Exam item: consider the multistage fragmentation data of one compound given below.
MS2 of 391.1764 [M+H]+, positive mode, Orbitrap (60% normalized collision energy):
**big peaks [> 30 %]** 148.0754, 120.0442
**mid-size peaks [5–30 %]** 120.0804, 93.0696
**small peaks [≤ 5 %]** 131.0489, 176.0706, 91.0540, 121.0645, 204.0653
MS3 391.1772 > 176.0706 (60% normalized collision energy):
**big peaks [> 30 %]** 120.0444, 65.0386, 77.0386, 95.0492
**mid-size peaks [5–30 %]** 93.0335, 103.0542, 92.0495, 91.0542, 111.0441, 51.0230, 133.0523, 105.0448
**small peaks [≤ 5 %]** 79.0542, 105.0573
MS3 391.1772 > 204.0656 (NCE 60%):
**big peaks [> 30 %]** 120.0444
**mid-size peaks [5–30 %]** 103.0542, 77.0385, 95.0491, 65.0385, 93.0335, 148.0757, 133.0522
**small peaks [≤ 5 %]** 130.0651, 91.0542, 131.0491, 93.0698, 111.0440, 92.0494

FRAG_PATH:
C22H23N4O3+ -(C12H13N3O)-> C10H10NO2+
C22H23N4O3+ -(C11H13N3)-> C11H10NO3+
{"formula": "C22H22N4O3", "smiles": "CC1Oc2ccccc2N(CC(=O)NCc2ccccc2Cn2ccnc2)C1=O"}
